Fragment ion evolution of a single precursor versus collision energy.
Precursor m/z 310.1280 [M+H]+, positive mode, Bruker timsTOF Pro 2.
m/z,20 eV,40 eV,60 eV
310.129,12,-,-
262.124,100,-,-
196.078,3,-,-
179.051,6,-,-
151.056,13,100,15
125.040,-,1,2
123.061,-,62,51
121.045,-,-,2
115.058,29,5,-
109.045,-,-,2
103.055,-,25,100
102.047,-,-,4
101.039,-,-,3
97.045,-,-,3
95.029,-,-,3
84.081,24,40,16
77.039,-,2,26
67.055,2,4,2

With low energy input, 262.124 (C15H17FNO2+) is the prominent product ion; with high energy input, 103.055 (C8H7+) is.
{"formula": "C16H20FNO2S", "smiles": "CSC1(CNC(=O)C2COc3cc(F)ccc3C2)CCC1"}
